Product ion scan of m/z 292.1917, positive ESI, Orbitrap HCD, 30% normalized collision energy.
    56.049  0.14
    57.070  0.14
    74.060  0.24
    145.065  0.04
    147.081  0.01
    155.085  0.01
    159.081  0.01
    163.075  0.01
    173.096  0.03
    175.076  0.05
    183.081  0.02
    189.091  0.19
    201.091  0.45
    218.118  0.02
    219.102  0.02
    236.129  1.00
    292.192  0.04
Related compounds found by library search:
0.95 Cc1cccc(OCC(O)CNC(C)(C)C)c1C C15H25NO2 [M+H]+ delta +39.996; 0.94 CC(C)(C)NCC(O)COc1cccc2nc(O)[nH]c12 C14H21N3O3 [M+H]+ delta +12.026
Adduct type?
[M+H]+
Which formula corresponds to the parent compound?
C17H25NO3
Major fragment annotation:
236.129 C13H18NO3+, 201.091 C13H13O2+, 189.091 C12H13O2+, 74.060 C3H8NO+, 56.049 C3H6N+
Index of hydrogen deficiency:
6
Compound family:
Tetralins
Putative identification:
Levobunolol
Compound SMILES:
CC(C)(C)NCC(O)COc1cccc2c1CCCC2=O
